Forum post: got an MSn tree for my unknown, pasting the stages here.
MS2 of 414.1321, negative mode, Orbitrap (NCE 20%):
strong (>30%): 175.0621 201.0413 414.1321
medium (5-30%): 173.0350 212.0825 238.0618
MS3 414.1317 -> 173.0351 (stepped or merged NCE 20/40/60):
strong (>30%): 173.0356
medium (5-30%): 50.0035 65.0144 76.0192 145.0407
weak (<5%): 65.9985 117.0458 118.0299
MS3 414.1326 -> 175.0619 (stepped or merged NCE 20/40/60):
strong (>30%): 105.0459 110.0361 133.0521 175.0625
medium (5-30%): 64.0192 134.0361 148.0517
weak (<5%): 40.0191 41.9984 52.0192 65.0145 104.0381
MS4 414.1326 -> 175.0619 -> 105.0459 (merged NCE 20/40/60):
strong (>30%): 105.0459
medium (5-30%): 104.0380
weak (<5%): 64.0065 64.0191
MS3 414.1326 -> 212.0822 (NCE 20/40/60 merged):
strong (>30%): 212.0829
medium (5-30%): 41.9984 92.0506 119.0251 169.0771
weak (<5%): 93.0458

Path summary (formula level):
C21H16N7O3- -(C13H9N3O2)-> C8H7N4O- -(C2H2N2O)-> C6H5N2-
C21H16N7O3- -(C9H6N4O2)-> C12H10N3O-
1. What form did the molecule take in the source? [M-H]-
2. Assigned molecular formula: C21H17N7O3
3. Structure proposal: Cc1c(C(=O)Nc2cccc(C(=O)Nc3ccncc3)c2)cnn1-c1ccc(=O)[nH]n1
